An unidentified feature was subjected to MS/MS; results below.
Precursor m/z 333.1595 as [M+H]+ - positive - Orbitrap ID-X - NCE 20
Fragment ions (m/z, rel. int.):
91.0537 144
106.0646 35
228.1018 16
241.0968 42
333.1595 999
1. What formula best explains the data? C21H20N2O2
2. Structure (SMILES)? CC(=NCc1ccccc1)c1c(O)c2cccc3c2n(c1=O)CCC3
